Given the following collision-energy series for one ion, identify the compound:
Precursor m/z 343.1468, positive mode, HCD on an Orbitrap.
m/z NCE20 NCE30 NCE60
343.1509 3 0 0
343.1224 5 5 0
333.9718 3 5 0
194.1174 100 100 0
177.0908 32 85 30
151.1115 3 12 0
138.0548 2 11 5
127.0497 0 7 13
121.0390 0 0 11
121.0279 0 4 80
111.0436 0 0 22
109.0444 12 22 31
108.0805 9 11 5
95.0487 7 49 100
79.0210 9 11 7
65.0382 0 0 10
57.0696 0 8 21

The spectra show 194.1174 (C11H16NO2+) as the strongest signal at low energy, with 95.0487 (C6H7O+) taking its place at high energy.
Adduct	[M+H]+
Fragments	194.1174 C11H16NO2+, 177.0908 C11H13O2+, 151.1115 C10H15O+, 138.0548 C7H8NO2+, 121.0279 C7H5O2+, 108.0805 C7H10N+, 95.0487 C6H7O+, 65.0382 C5H5+
Formula	C19H22N2O2S
Smiles	CCCCOc1cccc(C(=O)NC(=S)Nc2ccc(C)cc2)c1
